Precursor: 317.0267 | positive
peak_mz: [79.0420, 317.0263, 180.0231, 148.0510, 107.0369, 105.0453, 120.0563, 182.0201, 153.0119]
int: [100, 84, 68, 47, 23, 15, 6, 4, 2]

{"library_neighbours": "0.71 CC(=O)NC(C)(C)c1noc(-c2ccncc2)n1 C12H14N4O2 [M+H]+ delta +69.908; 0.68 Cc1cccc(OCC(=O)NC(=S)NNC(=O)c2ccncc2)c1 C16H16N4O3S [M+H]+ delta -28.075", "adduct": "[M+H]+", "candidate_formulas": "C12H14ClN2O2PS (-2.5 ppm), C14H9ClN4OS (+2.7 ppm), C16H6F2O5 (+3.5 ppm), C11H7ClF2N4O3 (+6.2 ppm), C12H13O6PS (+7.5 ppm); 90 CHNOPSFCl formulas within 10 ppm", "formula": "C14H9ClN4OS", "fragments": "105.0453 C6H5N2+, 79.0420 C5H5N+", "name": "N-[3-(3-chlorophenyl)-1,2,4-thiadiazol-5-yl]pyridine-4-carboxamide", "smiles": "O=C(Nc1nc(-c2cccc(Cl)c2)ns1)c1ccncc1", "instrument": "Bruker timsTOF Pro 2", "collision_energy": "stepped 20/40/60 eV", "ccs": "177.8"}
